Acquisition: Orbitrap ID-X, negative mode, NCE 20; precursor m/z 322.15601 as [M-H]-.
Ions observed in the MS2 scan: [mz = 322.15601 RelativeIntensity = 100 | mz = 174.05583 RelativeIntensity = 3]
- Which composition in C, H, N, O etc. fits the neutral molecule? C19H21N3O2
- Compound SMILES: C1CCCCC1NC(=O)c1cccc(NC(=O)c2cccnc2)c1
